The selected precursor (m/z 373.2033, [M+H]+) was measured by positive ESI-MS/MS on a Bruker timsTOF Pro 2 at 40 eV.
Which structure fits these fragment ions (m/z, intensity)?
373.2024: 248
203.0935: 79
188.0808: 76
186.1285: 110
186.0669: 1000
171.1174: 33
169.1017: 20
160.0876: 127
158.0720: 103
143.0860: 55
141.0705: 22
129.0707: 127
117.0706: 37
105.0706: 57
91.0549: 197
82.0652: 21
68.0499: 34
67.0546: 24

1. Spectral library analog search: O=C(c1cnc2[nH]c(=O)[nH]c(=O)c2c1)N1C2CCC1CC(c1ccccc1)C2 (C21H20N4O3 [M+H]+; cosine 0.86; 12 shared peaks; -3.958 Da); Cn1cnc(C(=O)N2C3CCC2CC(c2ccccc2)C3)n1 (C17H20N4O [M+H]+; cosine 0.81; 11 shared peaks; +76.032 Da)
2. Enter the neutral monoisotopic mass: 372.1950
3. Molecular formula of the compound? C23H24N4O
4. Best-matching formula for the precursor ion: C23H25N4O+
5. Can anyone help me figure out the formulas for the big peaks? 203.0935 C10H11N4O+, 188.0808 C10H10N3O+, 186.1285 C13H16N+, 186.0669 C10H8N3O+, 160.0876 C9H10N3+, 158.0720 C9H8N3+, 129.0707 C10H9+, 91.0549 C7H7+
6. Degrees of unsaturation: 14
7. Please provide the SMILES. Cc1nc(-c2ccc(C(=O)N3C4CCC3CC(c3ccccc3)C4)cc2)n[nH]1
